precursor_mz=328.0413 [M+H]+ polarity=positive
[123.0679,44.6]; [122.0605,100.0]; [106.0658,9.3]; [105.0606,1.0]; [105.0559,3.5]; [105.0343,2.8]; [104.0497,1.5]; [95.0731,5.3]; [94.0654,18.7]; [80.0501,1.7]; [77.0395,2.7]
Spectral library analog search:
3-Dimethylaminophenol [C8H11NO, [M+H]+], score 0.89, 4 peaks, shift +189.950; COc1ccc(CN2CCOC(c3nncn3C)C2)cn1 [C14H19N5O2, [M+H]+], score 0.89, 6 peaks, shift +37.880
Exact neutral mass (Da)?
327.0332
What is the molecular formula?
C14H14ClNO4S
Which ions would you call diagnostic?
77.0395 = phenyl
Which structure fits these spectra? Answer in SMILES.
COc1ccc(S(=O)(=O)Nc2ccc(C)c(O)c2)cc1Cl
Which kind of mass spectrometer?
Bruker timsTOF Pro 2
CE:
60 eV
Collision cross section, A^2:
168.7
